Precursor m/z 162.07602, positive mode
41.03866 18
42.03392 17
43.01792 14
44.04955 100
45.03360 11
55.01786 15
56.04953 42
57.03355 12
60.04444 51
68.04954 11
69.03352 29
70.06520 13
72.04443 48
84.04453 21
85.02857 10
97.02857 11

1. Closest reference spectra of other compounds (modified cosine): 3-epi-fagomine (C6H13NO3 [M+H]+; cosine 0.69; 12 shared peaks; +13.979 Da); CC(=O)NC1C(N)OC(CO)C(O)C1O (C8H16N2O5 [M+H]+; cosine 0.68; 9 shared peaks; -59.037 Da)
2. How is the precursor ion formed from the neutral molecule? [M+H-H2O]+
3. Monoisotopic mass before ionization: 179.0794
4. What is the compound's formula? C6H13NO5
5. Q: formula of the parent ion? C6H12NO4+
6. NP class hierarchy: Carbohydrates > Aminosugars and aminoglycosides > Aminosugars
7. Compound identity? 2-Amino-2-deoxymannose
8. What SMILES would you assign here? NC(C=O)C(O)C(O)C(O)CO
9. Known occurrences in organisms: Escherichia coli
10. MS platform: Orbitrap ID-X
11. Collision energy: NCE 60%
